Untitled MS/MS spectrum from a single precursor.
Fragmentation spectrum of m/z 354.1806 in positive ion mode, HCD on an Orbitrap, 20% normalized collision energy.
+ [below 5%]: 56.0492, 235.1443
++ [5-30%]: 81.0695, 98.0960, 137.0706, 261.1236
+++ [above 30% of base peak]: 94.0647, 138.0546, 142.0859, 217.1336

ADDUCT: [M+H]+
FORMULA: C20H23N3O3
SMILES: C1CCC(NC(=O)Nc2ccccc2)CC1OC(=O)Nc1ccccc1
